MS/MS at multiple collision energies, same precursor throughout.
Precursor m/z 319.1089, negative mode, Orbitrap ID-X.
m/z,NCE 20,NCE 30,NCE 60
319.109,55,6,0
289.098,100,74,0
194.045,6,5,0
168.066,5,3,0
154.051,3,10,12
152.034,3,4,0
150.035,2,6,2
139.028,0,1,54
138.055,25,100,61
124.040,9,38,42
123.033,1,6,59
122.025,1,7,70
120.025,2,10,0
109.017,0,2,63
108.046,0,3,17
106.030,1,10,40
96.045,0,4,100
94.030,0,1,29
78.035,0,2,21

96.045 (C5H6NO-) becomes the base peak at high energy, while 289.098 (C15H14FN2O3-) holds that role at low energy.
How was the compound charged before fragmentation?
[M-H]-
Which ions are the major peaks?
289.098 C15H14FN2O3-; 154.051 C7H8NO3-; 139.028 C6H5NO3-; 138.055 C7H8NO2-; 124.040 C6H6NO2-; 123.033 C6H5NO2-; 122.025 C6H4NO2-; 109.017 C5H3NO2-
Based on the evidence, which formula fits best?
C16H17FN2O4
Elucidated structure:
COc1cn(CC(=O)NCc2ccc(F)cc2)c(CO)cc1=O
